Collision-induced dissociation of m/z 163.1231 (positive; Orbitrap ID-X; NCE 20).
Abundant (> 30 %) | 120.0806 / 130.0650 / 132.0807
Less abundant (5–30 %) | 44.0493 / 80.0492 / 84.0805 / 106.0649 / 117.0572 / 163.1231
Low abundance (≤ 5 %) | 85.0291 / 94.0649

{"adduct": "[M+H]+", "formula": "C10H14N2", "class": "Organoheterocyclic compounds / Pyridines and derivatives", "smiles": "CNCCC=Cc1cccnc1", "name": "Metanicotine", "reported_from": "Duboisia hopwoodii"}
